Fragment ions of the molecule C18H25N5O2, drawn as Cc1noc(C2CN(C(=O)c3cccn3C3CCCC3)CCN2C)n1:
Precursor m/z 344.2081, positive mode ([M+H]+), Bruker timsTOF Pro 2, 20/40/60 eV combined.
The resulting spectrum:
66.034	0.03 C4H4N+
69.070	0.02 C5H9+
94.029	0.63 C5H4NO+
97.076	0.02 C5H9N2+
139.046	0.05
162.092	1.00 C10H12NO+
260.176	0.48 C15H22N3O+
